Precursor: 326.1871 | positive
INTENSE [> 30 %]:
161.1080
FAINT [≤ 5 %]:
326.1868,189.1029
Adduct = [M+H]+
Candidate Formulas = C16H24FN3O3 (-1.1 ppm), C19H23N3O2 (+2.4 ppm), C11H28ClN7S (-5.3 ppm), C12H20FN9O (+7.2 ppm); 28 CHNOPSFCl formulas within 10 ppm
Formula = C19H23N3O2
Fragments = 161.1080 C10H13N2+
Smiles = COc1ccc(C)cc1NC(=O)C1CCCN1Cc1ccccn1
Instrument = Bruker timsTOF Pro 2
Collision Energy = 20 eV
Ccs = 183.5
